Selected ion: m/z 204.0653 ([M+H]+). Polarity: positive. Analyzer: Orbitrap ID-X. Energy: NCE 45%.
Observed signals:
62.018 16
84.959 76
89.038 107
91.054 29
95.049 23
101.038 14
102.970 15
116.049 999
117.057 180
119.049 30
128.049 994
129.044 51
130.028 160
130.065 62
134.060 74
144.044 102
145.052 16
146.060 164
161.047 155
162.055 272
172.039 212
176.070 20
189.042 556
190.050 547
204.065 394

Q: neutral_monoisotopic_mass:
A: 203.0582
Q: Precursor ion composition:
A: C11H10NO3+
Q: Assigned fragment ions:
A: 190.050 C10H8NO3+; 189.042 C10H7NO3+; 162.055 C9H8NO2+; 128.049 C9H6N+; 116.049 C8H6N+
Q: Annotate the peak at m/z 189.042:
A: C10H7NO3+
Q: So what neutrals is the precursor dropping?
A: CH3 (a methyl radical) to 189.042
Q: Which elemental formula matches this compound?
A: C11H9NO3
Q: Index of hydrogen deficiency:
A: 8
Q: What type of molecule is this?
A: Organoheterocyclic compounds > Quinolines and derivatives
Q: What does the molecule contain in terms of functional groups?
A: carboxylic acid, methoxy, benzene ring, pyridine
Q: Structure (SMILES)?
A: c12ccccc1c(C(=O)O)cc(OC)n2
